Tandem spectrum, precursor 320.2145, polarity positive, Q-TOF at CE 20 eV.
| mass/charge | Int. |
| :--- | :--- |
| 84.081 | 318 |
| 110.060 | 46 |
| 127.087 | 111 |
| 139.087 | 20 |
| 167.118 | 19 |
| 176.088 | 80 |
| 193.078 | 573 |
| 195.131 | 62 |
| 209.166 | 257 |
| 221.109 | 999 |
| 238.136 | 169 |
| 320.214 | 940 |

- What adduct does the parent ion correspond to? [M+H]+
- Enter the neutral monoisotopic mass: 319.2060
- Formulas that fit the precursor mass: C18H26FN3O (+3.9 ppm), C15H30FN3OS (-6.7 ppm), C17H34ClNS (-8.9 ppm); 14 CHNOPSFCl formulas within 10 ppm
- Deduce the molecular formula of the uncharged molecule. C18H26FN3O
- Number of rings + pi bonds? 7
- Which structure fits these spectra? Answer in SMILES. CCC1(CNC(=O)N2CCC(Nc3ccccc3F)CC2)CC1
